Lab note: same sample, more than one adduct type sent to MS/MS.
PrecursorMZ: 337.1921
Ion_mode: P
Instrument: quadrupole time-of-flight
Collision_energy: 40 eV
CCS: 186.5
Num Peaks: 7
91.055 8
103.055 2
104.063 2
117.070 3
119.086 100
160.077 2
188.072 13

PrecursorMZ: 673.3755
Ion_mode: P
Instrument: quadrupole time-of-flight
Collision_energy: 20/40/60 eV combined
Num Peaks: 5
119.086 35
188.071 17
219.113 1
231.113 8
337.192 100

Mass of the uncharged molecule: 336.1848 from 337.1921 as [M+H]+, 336.1841 from 673.3755 as [2M+H]+.
Q: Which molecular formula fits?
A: C21H24N2O2
Q: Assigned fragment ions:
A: from the [M+H]+ precursor, 188.072 C11H10NO2+, 119.086 C9H11+, 91.055 C7H7+
Q: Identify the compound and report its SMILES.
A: Cc1cccc(C)c1CN(C)C(=O)c1cccc(NC(=O)C2CC2)c1
Q: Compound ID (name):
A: 3-cyclopropaneamido-N-[(2,6-dimethylphenyl)methyl]-N-methylbenzamide
